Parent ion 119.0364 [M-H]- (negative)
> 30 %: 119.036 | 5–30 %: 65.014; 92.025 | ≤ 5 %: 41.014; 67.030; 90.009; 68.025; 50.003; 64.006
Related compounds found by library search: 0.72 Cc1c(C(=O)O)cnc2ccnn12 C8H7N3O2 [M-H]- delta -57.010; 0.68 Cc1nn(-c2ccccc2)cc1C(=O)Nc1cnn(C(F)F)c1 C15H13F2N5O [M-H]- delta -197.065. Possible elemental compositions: C5H4N4 (+0.7 ppm). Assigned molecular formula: C5H4N4. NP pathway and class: Alkaloids > Pseudoalkaloids > Purine alkaloids. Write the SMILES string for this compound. c1ncc2[nH]cnc2n1. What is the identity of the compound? Purine. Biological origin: Panax ginseng, Homo sapiens. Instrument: Orbitrap ID-X. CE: NCE 20/60 merged.
